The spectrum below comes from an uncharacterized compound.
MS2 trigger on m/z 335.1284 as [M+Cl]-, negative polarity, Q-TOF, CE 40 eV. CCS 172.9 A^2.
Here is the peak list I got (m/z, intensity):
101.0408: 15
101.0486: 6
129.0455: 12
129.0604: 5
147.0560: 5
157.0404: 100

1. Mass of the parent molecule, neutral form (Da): 300.1586
2. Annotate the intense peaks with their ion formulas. 157.0404 C9H5N2O-, 129.0455 C8H5N2-
3. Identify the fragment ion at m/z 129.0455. C8H5N2-
4. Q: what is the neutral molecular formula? C16H20N4O2
5. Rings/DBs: 9
6. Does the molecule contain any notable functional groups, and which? amide; benzene ring; piperidine; pyrazole
7. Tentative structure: NC(=O)CC1CCCN(C(=O)Cc2n[nH]c3ccccc23)C1
